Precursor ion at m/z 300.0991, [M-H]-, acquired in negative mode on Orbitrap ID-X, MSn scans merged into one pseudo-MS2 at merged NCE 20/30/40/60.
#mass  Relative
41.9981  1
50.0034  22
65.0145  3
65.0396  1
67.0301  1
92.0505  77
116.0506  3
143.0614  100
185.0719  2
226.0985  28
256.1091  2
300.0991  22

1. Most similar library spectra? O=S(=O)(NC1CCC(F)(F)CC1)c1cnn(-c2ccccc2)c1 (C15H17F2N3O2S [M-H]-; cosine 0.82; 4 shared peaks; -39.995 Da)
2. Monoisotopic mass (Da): 301.1063
3. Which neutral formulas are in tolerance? C15H15N3O4 (+0.4 ppm), C13H17F2N3OS (+1.1 ppm), C10H16ClN7O2 (+3.2 ppm), C9H16N7O3P (+3.8 ppm), C16H11N7 (-4.0 ppm); 20 CHNOPSFCl formulas within 5 ppm
4. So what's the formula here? C15H15N3O4
5. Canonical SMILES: O=C(NC1(C(=O)O)CCOC1)c1ccn(-c2ccccc2)n1
